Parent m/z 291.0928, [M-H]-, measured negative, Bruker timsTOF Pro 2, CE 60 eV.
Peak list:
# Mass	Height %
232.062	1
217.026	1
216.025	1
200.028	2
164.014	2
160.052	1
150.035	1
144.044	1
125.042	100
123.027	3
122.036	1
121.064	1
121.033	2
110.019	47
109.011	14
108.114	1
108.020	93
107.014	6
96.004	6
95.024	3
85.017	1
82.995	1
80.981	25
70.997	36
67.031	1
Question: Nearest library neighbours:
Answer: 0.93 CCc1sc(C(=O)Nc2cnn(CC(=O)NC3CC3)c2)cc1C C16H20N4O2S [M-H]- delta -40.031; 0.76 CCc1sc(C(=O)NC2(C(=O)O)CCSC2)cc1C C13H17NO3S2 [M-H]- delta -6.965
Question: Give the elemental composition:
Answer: C13H16N4O2S
Question: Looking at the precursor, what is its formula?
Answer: C13H15N4O2S-
Question: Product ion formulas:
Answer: 125.042 C7H9S-, 110.019 C6H6S-, 109.011 C6H5S-, 108.020 C4H2N3O-, 96.004 C5H4S-
Question: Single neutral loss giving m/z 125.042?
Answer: C6H6N4O2
Question: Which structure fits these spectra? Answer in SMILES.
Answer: CCc1sc(C(=O)Nc2cnn(CC(N)=O)c2)cc1C
